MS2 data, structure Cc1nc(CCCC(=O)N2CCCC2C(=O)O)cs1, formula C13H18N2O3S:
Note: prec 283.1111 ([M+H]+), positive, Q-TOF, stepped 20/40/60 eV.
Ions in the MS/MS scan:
(168.0487 1000),(140.0536 688),(283.1121 354),(112.0222 221),(186.0588 51),(99.0268 38),(116.0710 27),(70.9955 25)
